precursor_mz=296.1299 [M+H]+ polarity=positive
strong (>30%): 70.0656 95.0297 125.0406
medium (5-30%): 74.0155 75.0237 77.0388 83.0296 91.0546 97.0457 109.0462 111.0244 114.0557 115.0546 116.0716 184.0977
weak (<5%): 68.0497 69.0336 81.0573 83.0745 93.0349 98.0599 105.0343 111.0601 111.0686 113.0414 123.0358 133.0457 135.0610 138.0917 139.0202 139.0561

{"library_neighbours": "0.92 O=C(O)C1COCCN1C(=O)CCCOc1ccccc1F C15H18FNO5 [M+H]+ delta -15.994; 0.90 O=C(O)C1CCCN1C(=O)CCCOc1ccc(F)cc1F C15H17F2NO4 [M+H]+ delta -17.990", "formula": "C15H18FNO4", "fragments": "125.0406 C7H6FO+, 115.0546 C9H7+, 114.0557 C5H8NO2+, 97.0457 C6H6F+, 95.0297 C6H4F+, 83.0296 C5H4F+, 77.0388 C6H5+, 70.0656 C4H8N+", "smiles": "O=C(O)C1CCCN1C(=O)CCCOc1ccccc1F", "name": "1-[4-(2-fluorophenoxy)butanoyl]pyrrolidine-2-carboxylic acid", "instrument": "Bruker timsTOF Pro 2", "collision_energy": "60 eV", "ccs": "165.5"}
